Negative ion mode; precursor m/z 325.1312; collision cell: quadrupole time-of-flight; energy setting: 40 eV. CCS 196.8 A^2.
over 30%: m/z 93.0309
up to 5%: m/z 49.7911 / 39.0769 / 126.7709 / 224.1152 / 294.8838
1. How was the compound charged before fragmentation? [M-H]-
2. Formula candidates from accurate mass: C12H21F3N4OS (-1.0 ppm), C17H18N4O3 (+1.8 ppm), C16H23ClN2O3 (-3.8 ppm), C14H24F2O4S (+6.6 ppm), C12H16F2N8O (-9.3 ppm); 44 CHNOPSFCl formulas within 10 ppm
3. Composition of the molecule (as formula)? C17H18N4O3
4. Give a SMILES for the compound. Cn1nccc1C1OCCC1NC(=O)Cc1noc2ccccc12
5. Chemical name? 2-(1,2-benzoxazol-3-yl)-N-[(2S,3S)-2-(1-methyl-1H-pyrazol-5-yl)oxolan-3-yl]acetamide
